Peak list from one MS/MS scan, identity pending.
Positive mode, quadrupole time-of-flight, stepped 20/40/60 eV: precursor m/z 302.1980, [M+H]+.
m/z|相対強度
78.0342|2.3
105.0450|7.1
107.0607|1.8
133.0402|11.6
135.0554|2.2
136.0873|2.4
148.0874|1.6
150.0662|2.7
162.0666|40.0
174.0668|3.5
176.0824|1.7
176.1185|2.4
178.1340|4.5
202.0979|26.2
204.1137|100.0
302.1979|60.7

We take [M+H]+, so the intact neutral weighs 302.1980 - 1.0073 = 301.1907 Da.
Within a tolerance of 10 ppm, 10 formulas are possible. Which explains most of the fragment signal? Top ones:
C8H25ClFN9 +0.6 ppm, 16%
C16H23N5O +1.5 ppm, 100%
C13H24FN5O2 -2.3 ppm, 5%
C14H28N3O2P -4.0 ppm, 5%
C16H23N5O is favoured by the fragmentation data (+1.5 ppm; RDBE 8).
MS2 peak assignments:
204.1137 C11H14N3O+, loss of C5H10N2
202.0979 C11H12N3O+, loss of C5H12N2
178.1340 C10H16N3+, loss of C6H8N2O
174.0668 C9H8N3O+, loss of C7H16N2
162.0666 C8H8N3O+, loss of C8H16N2
133.0402 C7H5N2O+, loss of C9H19N3
105.0450 C6H5N2+, loss of C10H19N3O
Spectrum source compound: CCC(CC#N)NC(=O)Nc1ccc(N2CCCC2)nc1C, C16H23N5O.
